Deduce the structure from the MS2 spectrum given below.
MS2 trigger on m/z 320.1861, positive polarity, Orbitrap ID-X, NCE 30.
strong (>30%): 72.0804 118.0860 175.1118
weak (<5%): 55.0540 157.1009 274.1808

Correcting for [M+H]+, the parent compound comes out at 320.1861 - 1.0073 = 319.1788 Da.
At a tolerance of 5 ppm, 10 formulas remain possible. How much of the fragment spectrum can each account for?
C11H25N7O2S -0.7 ppm, 49%
C18H25NO4 +1.5 ppm, 100%
C15H26FNO5 -2.1 ppm, 49%
C8H23F2N7O4 +2.7 ppm, 49%
The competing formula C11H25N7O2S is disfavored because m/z 175.1118, explained by C18H25NO4 as C12H15O+, is not a subformula ion of it.
Fragment-based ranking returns C18H25NO4; error = +1.5 ppm, RDBE = 7.
How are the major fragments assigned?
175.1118 C12H15O+, loss of C6H11NO3
118.0860 C5H12NO2+, loss of C13H14O2
72.0804 C4H10N+, loss of C14H16O4; valine immonium
Fragment-to-structure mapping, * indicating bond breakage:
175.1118 *Cc1ccc2c(c1)CCC(C)(C)O2
118.0860 *NC(C(=O)O)C(C)C
72.0804 *NC(*)C(C)C
All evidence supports C18H25NO4 with the connectivity CC(C)C(NC(=O)Cc1ccc2c(c1)CCC(C)(C)O2)C(=O)O.
Compound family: Organic acids and derivatives > Carboxylic acids and derivatives
